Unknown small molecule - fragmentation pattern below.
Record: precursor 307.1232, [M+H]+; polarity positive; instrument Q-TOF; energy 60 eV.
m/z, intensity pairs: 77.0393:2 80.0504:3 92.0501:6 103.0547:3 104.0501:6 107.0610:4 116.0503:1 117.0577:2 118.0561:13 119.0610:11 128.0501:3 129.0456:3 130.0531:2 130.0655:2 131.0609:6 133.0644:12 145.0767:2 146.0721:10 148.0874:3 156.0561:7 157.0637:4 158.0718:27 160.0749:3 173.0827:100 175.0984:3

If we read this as [M+H]+, the neutral should be 307.1232 - 1.0073 = 306.1159 Da.
A 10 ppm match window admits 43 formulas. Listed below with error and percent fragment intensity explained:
C14H18N4O2S +2.9 ppm, 100%
C16H19ClN2O2 +7.9 ppm, 100%
C15H19N2O3P +8.5 ppm, 100%
Fragment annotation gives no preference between C14H18N4O2S and C16H19ClN2O2; C14H18N4O2S is the formula (+2.9 ppm, RDBE 8).
MS2 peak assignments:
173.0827 C9H9N4+, loss of C5H10O2S
158.0718 C9H8N3+, loss of C5H11NO2S
156.0561 C9H6N3+, loss of C5H13NO2S
146.0721 C8H8N3+, loss of C6H11NO2S
92.0501 C6H6N+, loss of C8H13N3O2S
Fragmentation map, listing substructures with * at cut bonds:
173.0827 *Nc1ccccc1-c1nncn1C
158.0718 *c1ccccc1-c1nncn1C
156.0561 *c1ccccc1-c1nncn1C
146.0721 *c1ccccc1-c1nncn1*
In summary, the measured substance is Cn1cnnc1-c1ccccc1NS(=O)(=O)CC1CCC1, of composition C14H18N4O2S.
